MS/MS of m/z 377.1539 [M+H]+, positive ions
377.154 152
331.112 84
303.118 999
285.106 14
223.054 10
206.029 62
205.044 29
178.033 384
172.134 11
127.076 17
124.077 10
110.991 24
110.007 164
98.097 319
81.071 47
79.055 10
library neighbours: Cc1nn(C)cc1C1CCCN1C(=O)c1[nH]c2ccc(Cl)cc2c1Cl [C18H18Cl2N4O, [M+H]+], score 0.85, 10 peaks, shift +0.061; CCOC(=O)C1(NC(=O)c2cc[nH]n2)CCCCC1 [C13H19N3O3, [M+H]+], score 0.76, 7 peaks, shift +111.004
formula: C19H24N2O4S
precursor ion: C19H25N2O4S+
rdbe: 9
groups: ester, amide, thiophene
smiles: CCOC(=O)C1(NC(=O)Cc2nc(-c3cccs3)oc2C)CCCCC1
instrument: Bruker timsTOF Pro 2
collision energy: 20/40/60 eV combined
ccs: 190.3
